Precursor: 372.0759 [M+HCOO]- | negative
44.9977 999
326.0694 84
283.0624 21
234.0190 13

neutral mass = 327.0775
formula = C17H14ClN3O2
fragments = 326.0694 C17H13ClN3O2-
smiles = O=C(Cc1cc(-c2ccc(Cl)cc2)on1)NCc1ccccn1
instrument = Orbitrap ID-X
collision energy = 20% (normalized)
